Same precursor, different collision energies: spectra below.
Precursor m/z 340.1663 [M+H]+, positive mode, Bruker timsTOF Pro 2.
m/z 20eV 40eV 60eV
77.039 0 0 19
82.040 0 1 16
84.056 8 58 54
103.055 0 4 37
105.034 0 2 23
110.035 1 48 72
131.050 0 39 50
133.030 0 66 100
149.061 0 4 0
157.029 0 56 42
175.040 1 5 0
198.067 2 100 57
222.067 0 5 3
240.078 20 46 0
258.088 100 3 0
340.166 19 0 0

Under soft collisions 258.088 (C13H12N3O3+) leads; under hard collisions 133.030 (C8H5O2+) leads.
{"fragments": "258.088 C13H12N3O3+; 240.078 C13H10N3O2+; 198.067 C11H8N3O+; 157.029 C10H5O2+; 133.030 C8H5O2+; 131.050 C9H7O+; 110.035 C4H4N3O+; 105.034 C7H5O+", "formula": "C19H21N3O3", "smiles": "O=C(CC1OC(=O)c2ccccc21)Nc1ccnn1C1CCCCC1"}
